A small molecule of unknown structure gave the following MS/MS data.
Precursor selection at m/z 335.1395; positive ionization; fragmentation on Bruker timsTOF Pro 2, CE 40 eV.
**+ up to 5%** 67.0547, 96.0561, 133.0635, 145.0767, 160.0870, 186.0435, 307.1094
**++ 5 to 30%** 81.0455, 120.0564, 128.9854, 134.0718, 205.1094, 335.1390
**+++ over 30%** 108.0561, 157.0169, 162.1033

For [M+H]+ the neutral molecule weighs 335.1395 - 1.0073 = 334.1322.
Filtering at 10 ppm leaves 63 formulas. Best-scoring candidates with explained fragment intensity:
C13H18N8OS -0.6 ppm, 100%
C17H19FN2O4 -2.0 ppm, 100%
C10H16F2N8O3 +2.6 ppm, 100%
C15H19ClN6O +4.0 ppm, 100%
C14H19N6O2P +4.5 ppm, 100%
Equally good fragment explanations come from C15H19ClN6O and C13H18N8OS. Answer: C15H19ClN6O, with +4.0 ppm error and RDBE 9.
Fragments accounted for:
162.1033 C9H12N3+, loss of C6H8ClN3O
157.0169 C6H6ClN2O+, loss of C9H14N4
134.0718 C7H8N3+, loss of C8H12ClN3O
128.9854 C4H2ClN2O+, loss of C11H18N4
120.0564 C6H6N3+, loss of C9H14ClN3O
108.0561 C5H6N3+, loss of C10H14ClN3O
81.0455 C4H5N2+, loss of C11H15ClN4O
Substructures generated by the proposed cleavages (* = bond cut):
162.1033 *CC1CCCN1c1cccnn1
157.0169 *C(=O)c1c(Cl)cnn1CC
134.0718 *CCCN(*)c1cccnn1
128.9854 *C(=O)c1c(Cl)cnn1*
Final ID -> CCn1ncc(Cl)c1C(=O)NCC1CCCN1c1cccnn1 | C15H19ClN6O
Mirror-image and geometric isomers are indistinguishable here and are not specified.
